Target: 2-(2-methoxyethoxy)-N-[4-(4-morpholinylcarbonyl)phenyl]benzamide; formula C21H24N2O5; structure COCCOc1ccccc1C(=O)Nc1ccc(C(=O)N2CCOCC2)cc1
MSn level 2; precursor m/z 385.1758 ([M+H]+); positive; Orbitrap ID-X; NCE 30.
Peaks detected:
strong (>30%): 61.0283 [C2H5O2+] 119.0490 [C8H7O+] 179.0702 [C10H11O3+]
medium (5-30%): 197.0807 298.1073 [C17H16NO4+] 230.1538 147.0439 [C9H7O2+] 91.0540 [C7H7+]
weak (<5%): 149.0594 [C9H9O2+] 121.0282 [C7H5O2+] 98.0963 59.0491 [C3H7O+] 385.1735 [C21H25N2O5+]
